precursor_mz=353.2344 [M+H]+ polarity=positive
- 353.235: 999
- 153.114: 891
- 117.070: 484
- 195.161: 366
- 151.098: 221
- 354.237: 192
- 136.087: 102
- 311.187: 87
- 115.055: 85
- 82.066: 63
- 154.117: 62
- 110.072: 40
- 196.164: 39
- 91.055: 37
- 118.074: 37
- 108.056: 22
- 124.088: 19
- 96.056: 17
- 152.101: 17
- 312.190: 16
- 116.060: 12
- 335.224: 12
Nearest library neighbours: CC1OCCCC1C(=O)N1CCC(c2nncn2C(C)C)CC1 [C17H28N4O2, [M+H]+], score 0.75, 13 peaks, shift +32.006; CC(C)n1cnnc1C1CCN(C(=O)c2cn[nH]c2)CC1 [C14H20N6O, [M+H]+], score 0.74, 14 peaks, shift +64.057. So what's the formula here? C21H28N4O. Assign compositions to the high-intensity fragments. 195.161 C10H19N4+, 153.114 C7H13N4+, 151.098 C7H11N4+, 136.087 C7H10N3+, 117.070 C9H9+. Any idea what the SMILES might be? CC(C)n1cnnc1C1CCN(C(=O)CC2CCc3ccccc32)CC1. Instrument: Bruker timsTOF Pro 2. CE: 20/40/60 eV combined. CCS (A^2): 184.1.
